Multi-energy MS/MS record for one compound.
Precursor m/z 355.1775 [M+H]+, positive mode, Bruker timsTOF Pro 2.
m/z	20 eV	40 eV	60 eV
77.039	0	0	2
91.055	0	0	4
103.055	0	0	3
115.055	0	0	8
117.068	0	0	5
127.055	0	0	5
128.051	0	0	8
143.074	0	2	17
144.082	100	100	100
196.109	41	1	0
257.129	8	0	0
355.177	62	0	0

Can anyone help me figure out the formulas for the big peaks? 196.109 C9H14N3O2+, 144.082 C10H10N+, 143.074 C10H9N+
From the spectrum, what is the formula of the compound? C19H22N4O3
Name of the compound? 1-[(2R,4R)-2-(5-ethyl-1,3,4-oxadiazol-2-yl)-4-hydroxypyrrolidin-1-yl]-2-(3-methyl-1H-indol-1-yl)ethan-1-one
Predicted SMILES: CCc1nnc(C2CC(O)CN2C(=O)Cn2cc(C)c3ccccc32)o1
